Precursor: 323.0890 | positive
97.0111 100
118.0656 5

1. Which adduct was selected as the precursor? [M+H]+
2. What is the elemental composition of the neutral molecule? C15H18N2O2S2
3. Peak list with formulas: 118.0656 C8H8N+; 97.0111 C5H5S+
4. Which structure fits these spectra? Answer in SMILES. c1cccc2c1CN(Cc1ccsc1)CCN2S(C)(=O)=O
5. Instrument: Bruker timsTOF Pro 2
6. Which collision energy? 60 eV
7. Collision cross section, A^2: 167.6
